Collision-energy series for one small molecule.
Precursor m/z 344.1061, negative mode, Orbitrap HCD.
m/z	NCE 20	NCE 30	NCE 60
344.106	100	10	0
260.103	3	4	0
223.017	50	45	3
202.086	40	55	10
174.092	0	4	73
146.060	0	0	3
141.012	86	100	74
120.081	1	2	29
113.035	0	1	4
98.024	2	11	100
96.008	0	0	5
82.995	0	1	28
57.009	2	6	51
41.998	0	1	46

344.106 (C17H18N3O3S-) is most intense at low collision energy but is overtaken by 98.024 (C4H4NO2-) at high collision energy.
Which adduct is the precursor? [M-H]-. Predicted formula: C17H19N3O3S. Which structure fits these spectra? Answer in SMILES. Cc1ccc(NC(=O)CCC(=O)NNC(=O)c2cccs2)cc1C.
